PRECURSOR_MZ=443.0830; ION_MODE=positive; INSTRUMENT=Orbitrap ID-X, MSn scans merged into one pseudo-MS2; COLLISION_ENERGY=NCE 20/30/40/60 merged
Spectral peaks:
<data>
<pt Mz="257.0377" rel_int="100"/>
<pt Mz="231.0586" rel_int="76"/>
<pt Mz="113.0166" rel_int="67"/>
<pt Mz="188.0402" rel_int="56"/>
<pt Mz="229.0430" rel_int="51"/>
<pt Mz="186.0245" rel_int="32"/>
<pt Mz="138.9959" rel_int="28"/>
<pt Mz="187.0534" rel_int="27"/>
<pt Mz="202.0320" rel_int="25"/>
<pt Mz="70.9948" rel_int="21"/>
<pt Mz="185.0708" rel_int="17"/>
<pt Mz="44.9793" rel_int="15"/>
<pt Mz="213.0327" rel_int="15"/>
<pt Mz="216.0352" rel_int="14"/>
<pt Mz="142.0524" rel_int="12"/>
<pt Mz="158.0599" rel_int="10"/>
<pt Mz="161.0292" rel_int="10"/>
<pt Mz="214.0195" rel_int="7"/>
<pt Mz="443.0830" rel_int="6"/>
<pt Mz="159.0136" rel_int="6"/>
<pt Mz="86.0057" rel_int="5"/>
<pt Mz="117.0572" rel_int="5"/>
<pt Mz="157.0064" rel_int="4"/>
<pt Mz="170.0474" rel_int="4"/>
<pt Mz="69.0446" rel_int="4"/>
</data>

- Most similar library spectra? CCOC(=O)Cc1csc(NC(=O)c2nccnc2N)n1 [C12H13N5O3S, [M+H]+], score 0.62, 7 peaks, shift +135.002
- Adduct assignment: [M+H]+
- Which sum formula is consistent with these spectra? C20H18N4O4S2
- Which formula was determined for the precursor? C20H19N4O4S2+
- Major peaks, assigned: 257.0377 C13H9N2O2S+, 231.0586 C12H11N2OS+, 229.0430 C12H9N2OS+, 213.0327 C8H9N2O3S+, 187.0534 C7H11N2O2S+, 138.9959 C5H3N2OS+, 113.0166 C4H5N2S+, 86.0057 C3H4NS+
- In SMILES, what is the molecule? CCOC(=O)Cc1csc(NC(=O)c2sc3nc4ccc(OC)cc4cc3c2N)n1
